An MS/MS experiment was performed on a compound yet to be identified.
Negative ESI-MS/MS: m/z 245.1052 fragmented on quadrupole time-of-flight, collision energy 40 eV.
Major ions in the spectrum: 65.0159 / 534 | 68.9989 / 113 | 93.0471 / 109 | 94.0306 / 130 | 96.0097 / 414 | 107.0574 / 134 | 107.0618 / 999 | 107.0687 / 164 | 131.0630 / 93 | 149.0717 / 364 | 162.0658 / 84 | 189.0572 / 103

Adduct [M-H]- -> M = 245.1052 + 1.0073 = 246.1125 Da
We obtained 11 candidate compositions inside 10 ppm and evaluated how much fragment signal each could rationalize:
C9H15FN4O3 -1.4 ppm, 89%
C12H14N4O2 +3.3 ppm, 92%
C10H19N2O3P -3.5 ppm, 88%
C11H19ClN2O2 -4.2 ppm, 77%
C7H15ClN8 +6.7 ppm, 69%
Most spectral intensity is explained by C12H14N4O2; it sits at +3.3 ppm with RDBE 8.
Explaining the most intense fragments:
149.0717 C8H9N2O-, loss of C4H4N2O
107.0618 C6H7N2-, loss of C6H6N2O2
94.0306 C5H4NO-, loss of C7H9N3O
93.0471 C5H5N2-, loss of C7H8N2O2
65.0159 C3HN2-, loss of C9H12N2O2
Parts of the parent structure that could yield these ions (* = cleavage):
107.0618 *c1cc(C2CC2)[nH]n1
94.0306 *Cc1cc(C)no1
65.0159 *c1cc(*)[nH]n1
Taken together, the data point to 5-cyclopropyl-N-[(3-methyl-1,2-oxazol-5-yl)methyl]-1H-pyrazole-3-carboxamide (C12H14N4O2; Cc1cc(CNC(=O)c2cc(C3CC3)[nH]n2)on1).
